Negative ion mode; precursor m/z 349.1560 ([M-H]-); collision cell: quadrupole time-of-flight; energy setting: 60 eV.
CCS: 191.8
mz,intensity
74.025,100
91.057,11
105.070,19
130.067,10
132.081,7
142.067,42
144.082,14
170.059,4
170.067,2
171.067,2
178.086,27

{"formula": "C21H22N2O3", "smiles": "Cc1ccccc1CN(CC(=O)O)C(=O)Cc1c[nH]c2cccc(C)c12"}
